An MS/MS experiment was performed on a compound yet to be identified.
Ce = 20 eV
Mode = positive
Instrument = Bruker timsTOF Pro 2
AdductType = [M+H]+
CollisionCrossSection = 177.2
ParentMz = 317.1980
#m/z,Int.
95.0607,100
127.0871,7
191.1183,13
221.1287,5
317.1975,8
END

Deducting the [M+H]+ adduct from the precursor gives 317.1980 - 1.0073 = 316.1907 Da.
Filtering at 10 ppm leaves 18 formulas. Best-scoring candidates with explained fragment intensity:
C10H24N10S +0.4 ppm, 100%
C17H24N4O2 +2.5 ppm, 100%
C12H25ClN8 +5.2 ppm, 100%
No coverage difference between C17H24N4O2 and C10H24N10S was observed; formula = C17H24N4O2 (+2.5 ppm, RDBE 8).
Top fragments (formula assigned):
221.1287 C12H17N2O2+, loss of C5H8N2
191.1183 C11H15N2O+, loss of C6H10N2O
127.0871 C6H11N2O+, loss of C11H14N2O
95.0607 C5H7N2+, loss of C12H18N2O2
Annotation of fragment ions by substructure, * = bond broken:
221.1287 *N1CCCN(C(=O)c2ccc(CC)o2)CC1
127.0871 *C(=O)N1CCCN(*)CC1
95.0607 *Cc1cnn(C)c1
What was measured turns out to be CCc1ccc(C(=O)N2CCCN(Cc3cnn(C)c3)CC2)o1, i.e. C17H24N4O2.
